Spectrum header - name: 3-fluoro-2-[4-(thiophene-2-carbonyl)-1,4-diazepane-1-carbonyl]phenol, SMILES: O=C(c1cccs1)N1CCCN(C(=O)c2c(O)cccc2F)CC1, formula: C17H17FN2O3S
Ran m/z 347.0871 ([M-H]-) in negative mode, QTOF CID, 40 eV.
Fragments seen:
82.997:100[C4H3S-] 91.018:3[C6H3O-] 111.026:87[C6H4FO-] 160.040:4[C9H6NO2-] 180.046:15[C9H7FNO2-] 209.077:4 220.077:6[C12H11FNO2-] 263.082:2 347.086:5[C17H16FN2O3S-]
